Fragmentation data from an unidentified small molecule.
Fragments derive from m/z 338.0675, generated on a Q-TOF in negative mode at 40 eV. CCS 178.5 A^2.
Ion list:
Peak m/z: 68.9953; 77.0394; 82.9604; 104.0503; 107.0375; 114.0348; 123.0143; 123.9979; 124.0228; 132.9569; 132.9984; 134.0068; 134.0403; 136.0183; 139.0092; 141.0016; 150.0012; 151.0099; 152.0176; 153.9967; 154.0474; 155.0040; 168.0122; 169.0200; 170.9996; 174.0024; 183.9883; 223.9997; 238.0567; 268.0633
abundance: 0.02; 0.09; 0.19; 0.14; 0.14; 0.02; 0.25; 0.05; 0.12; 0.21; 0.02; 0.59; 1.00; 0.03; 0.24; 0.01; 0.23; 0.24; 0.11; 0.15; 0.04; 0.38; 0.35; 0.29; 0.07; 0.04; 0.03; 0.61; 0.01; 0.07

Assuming [M-H]-, what neutral mass results? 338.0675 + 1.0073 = 339.0748 Da.
10 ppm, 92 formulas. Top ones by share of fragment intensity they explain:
C9H15F2N7OS2 +0.1 ppm, 96%
C13H16F3NO4S -1.3 ppm, 100%
C16H18FNO2S2 -4.5 ppm, 98%
Equal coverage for C13H16F3NO4S and C16H18FNO2S2 in the MS/MS; the formula we report is C13H16F3NO4S (-1.3 ppm, RDBE 5).
Reading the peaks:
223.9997 C7H5F3NO2S-, loss of C6H10O2
169.0200 C7H7NO2S-, loss of C6H8F3O2
168.0122 C7H6NO2S-, loss of C6H9F3O2
151.0099 C7H5NOS-, loss of C6H10F3O3
134.0068 C7H4NS-, loss of C6H11F3O4
Observed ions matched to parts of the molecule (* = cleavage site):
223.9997 *Nc1ccccc1S(=O)(=O)C(F)(F)F
169.0200 *CNc1ccccc1S(*)(=O)=O
168.0122 *CNc1ccccc1S(*)(=O)=O
Output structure O=S(=O)(c1ccccc1NCC1(O)CCOCC1)C(F)(F)F, formula C13H16F3NO4S.
